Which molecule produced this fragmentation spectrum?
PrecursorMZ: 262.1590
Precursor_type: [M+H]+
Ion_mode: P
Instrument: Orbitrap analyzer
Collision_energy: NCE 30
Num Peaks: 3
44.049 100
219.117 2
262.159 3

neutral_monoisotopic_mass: 261.1517. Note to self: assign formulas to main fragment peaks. 44.049 C2H6N+. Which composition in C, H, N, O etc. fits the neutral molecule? C19H19N. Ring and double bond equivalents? 11. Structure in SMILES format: CN1CCC2=C(C1)c1ccccc1Cc1ccccc12. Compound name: Setiptiline.
